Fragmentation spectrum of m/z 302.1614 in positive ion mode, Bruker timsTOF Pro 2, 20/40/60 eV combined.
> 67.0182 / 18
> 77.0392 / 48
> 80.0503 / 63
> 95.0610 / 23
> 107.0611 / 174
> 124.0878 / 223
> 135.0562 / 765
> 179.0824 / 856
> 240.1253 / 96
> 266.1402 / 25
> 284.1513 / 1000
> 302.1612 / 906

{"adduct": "[M+H]+", "candidate_formulas": "C15H19N5O2 (+0.8 ppm), C10H19F4N5O (+5.1 ppm), C7H24ClN9S (-7.5 ppm), C13H18F3N5 (+8.9 ppm); 23 CHNOPSFCl formulas within 10 ppm", "formula": "C15H19N5O2", "fragments": "284.1513 C15H18N5O+; 240.1253 C13H14N5+; 179.0824 C9H11N2O2+; 135.0562 C7H7N2O+; 124.0878 C6H10N3+; 107.0611 C6H7N2+", "neutral_losses": "H2O (water) to 284.1513", "groups": "amide, pyrazole, pyrimidine", "smiles": "Cc1cnc(CNC(=O)c2n[nH]c3c2CC(C)OC3C)nc1"}
